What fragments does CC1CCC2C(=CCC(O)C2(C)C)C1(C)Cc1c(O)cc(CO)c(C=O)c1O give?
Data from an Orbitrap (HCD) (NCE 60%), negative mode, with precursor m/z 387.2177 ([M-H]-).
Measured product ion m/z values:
151.0401:100[C8H7O3-] 179.0349:97[C9H7O4-] 180.0427:12[C9H8O4-] 107.0502:4[C7H7O-] 149.0245:2[C8H5O3-]
